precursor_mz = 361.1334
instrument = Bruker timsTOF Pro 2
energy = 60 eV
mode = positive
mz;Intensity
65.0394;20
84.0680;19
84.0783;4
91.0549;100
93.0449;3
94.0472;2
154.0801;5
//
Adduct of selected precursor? [M+H]+. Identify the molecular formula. C17H20N4O3S. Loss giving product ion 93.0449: C12H16N2O3S. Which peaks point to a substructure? 91.0549 = benzyl/tropylium. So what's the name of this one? 2-methyl-5-(4-phenylmethanesulfonylpiperazine-1-carbonyl)pyrazine. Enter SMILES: Cc1cnc(C(=O)N2CCN(S(=O)(=O)Cc3ccccc3)CC2)cn1.
